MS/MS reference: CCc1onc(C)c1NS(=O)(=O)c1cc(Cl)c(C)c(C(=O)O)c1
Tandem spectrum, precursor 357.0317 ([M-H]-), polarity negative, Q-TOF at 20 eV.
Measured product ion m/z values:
125.0165 35
153.0009 65
169.0054 29
187.9700 29
188.9781 999
189.0335 160
232.9679 211
277.0648 386
313.0417 84
357.0322 82
CCS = 174.9
